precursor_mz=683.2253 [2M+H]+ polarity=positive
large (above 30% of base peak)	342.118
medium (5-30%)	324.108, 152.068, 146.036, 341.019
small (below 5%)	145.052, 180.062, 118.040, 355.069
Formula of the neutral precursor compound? C14H14F3N5O2
Structural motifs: amide, lactam, pyridine, imidazole, trifluoromethyl
Annotation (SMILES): O=C(NC1CCCN(CC(F)(F)F)C1=O)c1ccc2nc[nH]c2n1
Instrument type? Bruker timsTOF Pro 2
Which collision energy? 20/40/60 eV combined
CCS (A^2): 241.6
